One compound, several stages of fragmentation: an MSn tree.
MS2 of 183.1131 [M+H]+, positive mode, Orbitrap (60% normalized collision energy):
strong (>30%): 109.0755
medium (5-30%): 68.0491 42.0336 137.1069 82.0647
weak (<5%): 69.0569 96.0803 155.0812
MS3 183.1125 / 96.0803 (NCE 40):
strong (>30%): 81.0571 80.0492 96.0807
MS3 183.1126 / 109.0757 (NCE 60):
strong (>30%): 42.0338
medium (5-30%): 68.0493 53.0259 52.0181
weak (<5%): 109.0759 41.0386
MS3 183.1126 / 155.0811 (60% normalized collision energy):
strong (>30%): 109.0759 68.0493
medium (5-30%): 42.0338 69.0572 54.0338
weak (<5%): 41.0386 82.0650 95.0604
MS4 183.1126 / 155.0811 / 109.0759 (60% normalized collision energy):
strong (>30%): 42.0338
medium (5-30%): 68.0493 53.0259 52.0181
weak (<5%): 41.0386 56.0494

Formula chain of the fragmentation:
C9H15N2O2+, minus C3H6O2 gives C6H9N2+
C9H15N2O2+, minus C2H4 gives C7H11N2O2+, minus CH2O2 gives C6H9N2+
Deduce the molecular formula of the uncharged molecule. C9H14N2O2. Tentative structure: CCn1nc(C)c(CC(=O)O)c1C.
